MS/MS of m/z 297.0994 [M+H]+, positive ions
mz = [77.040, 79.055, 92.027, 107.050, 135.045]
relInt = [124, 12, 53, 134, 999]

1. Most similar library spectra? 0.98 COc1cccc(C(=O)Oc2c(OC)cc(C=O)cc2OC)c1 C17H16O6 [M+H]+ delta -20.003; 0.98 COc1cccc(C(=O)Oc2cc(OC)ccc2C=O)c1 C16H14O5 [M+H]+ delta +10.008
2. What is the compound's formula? C15H12N4O3
3. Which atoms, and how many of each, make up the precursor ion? C15H13N4O3+
4. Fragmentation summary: 135.045 C8H7O2+, 107.050 C7H7O+, 77.040 C6H5+
5. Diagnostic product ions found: 135.045 = methylenedioxybenzyl or methoxybenzoyl, 77.040 = phenyl
6. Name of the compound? 4-(1H-1,2,3,4-tetrazol-1-yl)phenyl 4-methoxybenzoate
7. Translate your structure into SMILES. COc1ccc(C(=O)Oc2ccc(-n3cnnn3)cc2)cc1
8. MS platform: Bruker timsTOF Pro 2
9. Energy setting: 40 eV
10. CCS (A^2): 179.5
